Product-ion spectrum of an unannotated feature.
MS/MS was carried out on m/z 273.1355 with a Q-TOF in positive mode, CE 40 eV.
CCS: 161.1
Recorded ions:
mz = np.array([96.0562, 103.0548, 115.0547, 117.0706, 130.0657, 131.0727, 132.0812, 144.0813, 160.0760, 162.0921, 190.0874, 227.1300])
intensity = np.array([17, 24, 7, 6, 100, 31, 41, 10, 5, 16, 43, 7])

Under [M+H]+, neutral M equals 273.1355 - 1.0073 = 272.1282 Da.
Accurate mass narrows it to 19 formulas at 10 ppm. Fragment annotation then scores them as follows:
C11H17FN4O3 -0.9 ppm, 34%
C14H16N4O2 +3.3 ppm, 90%
C9H17ClN8 +6.4 ppm, 34%
With C14H16N4O2, the peak at m/z 144.0813 becomes C10H10N+; with C9H17ClN8 it stays unassigned.
Assigned: C14H16N4O2; ppm error +3.3; rings + double bonds 9.
Going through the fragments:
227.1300 C13H15N4+, loss of formic acid (or H2O + CO) (CH2O2)
190.0874 C11H12NO2+, loss of C3H5N3
162.0921 C10H12NO+, loss of C4H5N3O
144.0813 C10H10N+, loss of C4H7N3O2
132.0812 C9H10N+, loss of C5H7N3O2
130.0657 C9H8N+, loss of C5H9N3O2
115.0547 C9H7+, loss of C5H10N4O2
103.0548 C8H7+, loss of C6H10N4O2
96.0562 C4H6N3+, loss of C10H11NO2
Formula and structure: C14H16N4O2; Cc1n[nH]c(CN2Cc3ccccc3C(C(=O)O)C2)n1
